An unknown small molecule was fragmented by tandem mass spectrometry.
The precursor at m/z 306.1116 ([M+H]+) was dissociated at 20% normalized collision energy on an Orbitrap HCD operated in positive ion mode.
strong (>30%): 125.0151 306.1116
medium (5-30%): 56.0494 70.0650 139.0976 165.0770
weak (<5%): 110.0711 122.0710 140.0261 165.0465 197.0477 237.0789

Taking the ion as [M+H]+, the neutral mass is 306.1116 - 1.0073 = 305.1043 Da.
Formula: C14H16ClN5O, 0.0 ppm, RDBE 9 (one of 23 candidates at 5 ppm).
Product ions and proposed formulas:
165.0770 C7H9N4O+, loss of C7H8ClN
139.0976 C6H11N4+, loss of C8H6ClNO
125.0151 C7H6Cl+, loss of C7H11N5O; chlorobenzyl
122.0710 C6H8N3+, loss of C8H9ClN2O
110.0711 C5H8N3+, loss of C9H9ClN2O
70.0650 C4H8N+, loss of C10H9ClN4O
56.0494 C3H6N+, loss of C11H11ClN4O
Likely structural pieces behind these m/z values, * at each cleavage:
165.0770 *C(=O)N1CC(Cn2ccnn2)C1
139.0976 *N1CC(Cn2ccnn2)C1
125.0151 *Cc1ccc(Cl)cc1
122.0710 *CC(C*)Cn1ccnn1
Taken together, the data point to O=C(NCc1ccc(Cl)cc1)N1CC(Cn2ccnn2)C1 (C14H16ClN5O).
